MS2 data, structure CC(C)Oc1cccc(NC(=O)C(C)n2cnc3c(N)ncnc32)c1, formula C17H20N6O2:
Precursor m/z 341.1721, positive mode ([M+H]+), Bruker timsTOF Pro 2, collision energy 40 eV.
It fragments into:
178.1229[29] [C11H16NO+]  164.0708[54] [C9H10NO2+]  162.0777[323] [C7H8N5+]  148.0620[44] [C6H6N5+]  136.0762[247] [C8H10NO+]  136.0623[1000] [C5H6N5+]  119.0356[40] [C5H3N4+]
